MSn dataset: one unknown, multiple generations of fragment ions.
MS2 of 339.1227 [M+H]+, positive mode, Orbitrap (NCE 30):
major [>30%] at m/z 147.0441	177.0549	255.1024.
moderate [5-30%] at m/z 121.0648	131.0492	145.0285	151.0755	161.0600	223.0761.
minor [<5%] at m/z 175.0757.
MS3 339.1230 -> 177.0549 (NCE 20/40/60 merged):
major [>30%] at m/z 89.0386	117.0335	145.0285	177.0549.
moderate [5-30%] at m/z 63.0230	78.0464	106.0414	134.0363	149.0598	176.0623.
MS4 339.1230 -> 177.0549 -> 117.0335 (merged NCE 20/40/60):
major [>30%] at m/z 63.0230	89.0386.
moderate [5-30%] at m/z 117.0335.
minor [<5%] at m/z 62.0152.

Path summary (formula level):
C20H19O5+ -(C10H10O2)-> C10H9O3+ -(C2H4O2)-> C8H5O+
formula	C20H18O5
class	Phenylpropanoids and polyketides > Diarylheptanoids > Linear diarylheptanoids
name	Demethoxycurcumin
smiles	COc1cc(C=CC(=O)CC(=O)C=Cc2ccc(O)cc2)ccc1O
main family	Zingiberaceae
